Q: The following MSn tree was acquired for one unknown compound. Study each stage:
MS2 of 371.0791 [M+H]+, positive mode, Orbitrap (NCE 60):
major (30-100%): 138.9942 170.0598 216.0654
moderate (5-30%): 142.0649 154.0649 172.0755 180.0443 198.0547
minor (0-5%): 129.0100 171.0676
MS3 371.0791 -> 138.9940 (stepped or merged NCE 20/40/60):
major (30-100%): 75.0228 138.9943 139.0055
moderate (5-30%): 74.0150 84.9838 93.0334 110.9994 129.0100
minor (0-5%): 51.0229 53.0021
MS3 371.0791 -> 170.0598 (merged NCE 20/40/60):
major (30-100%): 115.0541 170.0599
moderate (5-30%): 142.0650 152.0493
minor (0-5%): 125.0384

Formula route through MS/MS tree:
C19H16ClN2O4+ -(C12H12N2O3)-> C7H4ClO+
C19H16ClN2O4+ -(C8H8ClNO3)-> C11H8NO+
Which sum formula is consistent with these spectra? C19H15ClN2O4. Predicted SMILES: O=C(NC(Cc1cc(=O)[nH]c2ccccc12)C(=O)O)c1ccccc1Cl.
